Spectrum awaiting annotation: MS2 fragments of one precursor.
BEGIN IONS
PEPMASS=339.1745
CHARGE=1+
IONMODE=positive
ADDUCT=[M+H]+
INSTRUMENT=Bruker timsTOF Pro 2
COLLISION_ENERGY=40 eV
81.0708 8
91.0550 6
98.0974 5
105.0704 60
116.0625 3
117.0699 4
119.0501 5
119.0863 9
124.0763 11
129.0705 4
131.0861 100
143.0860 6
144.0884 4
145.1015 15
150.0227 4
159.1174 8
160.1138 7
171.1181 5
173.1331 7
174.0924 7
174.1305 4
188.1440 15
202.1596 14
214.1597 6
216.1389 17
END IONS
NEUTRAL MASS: 338.1664
PRECURSOR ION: C17H27N2O3S+
FRAGMENTS: 216.1389 C14H18NO+; 131.0861 C10H11+; 105.0704 C8H9+
FORMULA: C17H26N2O3S
RDBE: 6
GROUPS: amide, sulfonamide, benzene ring, pyrrolidine
SMILES: CCC1C(c2ccc(C)cc2)CCN1C(=O)CS(=O)(=O)N(C)C
